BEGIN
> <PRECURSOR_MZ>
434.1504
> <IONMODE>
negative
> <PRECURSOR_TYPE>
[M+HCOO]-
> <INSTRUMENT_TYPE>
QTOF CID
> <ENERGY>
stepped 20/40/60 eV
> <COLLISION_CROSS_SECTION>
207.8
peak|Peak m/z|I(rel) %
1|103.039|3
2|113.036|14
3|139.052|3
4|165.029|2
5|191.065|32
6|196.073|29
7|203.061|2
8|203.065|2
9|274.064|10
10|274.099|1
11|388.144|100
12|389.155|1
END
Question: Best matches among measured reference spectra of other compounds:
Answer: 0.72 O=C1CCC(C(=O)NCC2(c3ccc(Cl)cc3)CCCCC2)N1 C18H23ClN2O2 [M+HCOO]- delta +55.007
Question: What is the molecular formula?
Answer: C18H23N5O3S
Question: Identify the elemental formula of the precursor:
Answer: C19H24N5O5S-
Question: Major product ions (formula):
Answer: 388.144 C18H22N5O3S-, 196.073 C8H10N3O3-, 191.065 C10H11N2S-
Question: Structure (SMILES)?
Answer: CCc1nc(C)c2c(C)c(C(=O)N3CCN(CC(=O)NC)C(=O)C3)sc2n1
